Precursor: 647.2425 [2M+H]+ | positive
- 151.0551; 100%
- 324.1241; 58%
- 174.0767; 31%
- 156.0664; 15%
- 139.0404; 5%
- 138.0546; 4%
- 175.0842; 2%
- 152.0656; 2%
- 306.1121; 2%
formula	C16H18FNO5
precursor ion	C32H37F2N2O10+
fragments	324.1241 C16H19FNO5+, 174.0767 C7H12NO4+, 151.0551 C9H8FO+, 138.0546 C7H8NO2+
smiles	O=C(NC1CCOc2c(F)cccc21)C1=CC(O)C(O)C(O)C1
name	(3R,4S,5R)-N-(8-fluoro-3,4-dihydro-2H-1-benzopyran-4-yl)-3,4,5-trihydroxycyclohex-1-ene-1-carboxamide
instrument	Bruker timsTOF Pro 2
collision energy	40 eV
ccs	250.5
